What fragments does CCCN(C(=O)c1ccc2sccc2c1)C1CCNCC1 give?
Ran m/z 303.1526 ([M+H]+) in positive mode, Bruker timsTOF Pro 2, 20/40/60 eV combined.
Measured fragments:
303.1531 390
220.0798 387
161.0066 999
135.0271 25
133.0113 620
89.0391 95
84.0813 171
Ion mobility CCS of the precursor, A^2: 174.6
